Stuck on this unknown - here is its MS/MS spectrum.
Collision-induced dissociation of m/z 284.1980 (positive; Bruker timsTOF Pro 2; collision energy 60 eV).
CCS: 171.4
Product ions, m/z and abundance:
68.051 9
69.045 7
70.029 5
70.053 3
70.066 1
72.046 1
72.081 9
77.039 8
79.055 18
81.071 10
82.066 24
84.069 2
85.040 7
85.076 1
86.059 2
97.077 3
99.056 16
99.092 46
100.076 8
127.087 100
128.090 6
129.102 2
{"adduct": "[M+H]+", "neutral_mass": "283.1896", "precursor_ion": "C14H26N3O3+", "fragments": "127.087 C6H11N2O+; 99.092 C5H11N2+; 82.066 C5H8N+", "formula": "C14H25N3O3", "rdbe": "4", "groups": "lactam, methoxy, urea, piperazine", "smiles": "CCN1CCN(C(=O)NC(C)C2(OC)CCC2)CC1=O", "name": "4-ethyl-N-[1-(1-methoxycyclobutyl)ethyl]-3-oxopiperazine-1-carboxamide"}
